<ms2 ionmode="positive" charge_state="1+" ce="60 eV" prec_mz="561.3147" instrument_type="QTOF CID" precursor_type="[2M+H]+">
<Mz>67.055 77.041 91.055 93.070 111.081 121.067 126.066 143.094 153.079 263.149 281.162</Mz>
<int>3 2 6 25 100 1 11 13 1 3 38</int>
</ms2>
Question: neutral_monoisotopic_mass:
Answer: 280.1535
Question: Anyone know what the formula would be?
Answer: C13H20N4O3
Question: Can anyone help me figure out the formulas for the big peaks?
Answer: 281.162 C13H21N4O3+; 111.081 C7H11O+; 93.070 C7H9+
Question: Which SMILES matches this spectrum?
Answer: O=C(NCCCc1nc(=O)[nH][nH]1)C1OCC2CCCC21
